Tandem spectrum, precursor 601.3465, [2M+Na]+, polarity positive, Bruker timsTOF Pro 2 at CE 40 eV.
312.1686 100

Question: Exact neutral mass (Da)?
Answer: 289.1790
Question: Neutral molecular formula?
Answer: C16H23N3O2
Question: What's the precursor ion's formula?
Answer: C32H46N6NaO4+
Question: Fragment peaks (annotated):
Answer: 312.1686 C16H23N3NaO2+
Question: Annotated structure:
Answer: C1CCN2CC(c3noc(C4CC45CCC5)n3)OCC2C1
Question: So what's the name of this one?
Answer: 3-[(3R)-octahydropyrido[2,1-c][1,4]oxazin-3-yl]-5-{spiro[2.3]hexan-1-yl}-1,2,4-oxadiazole
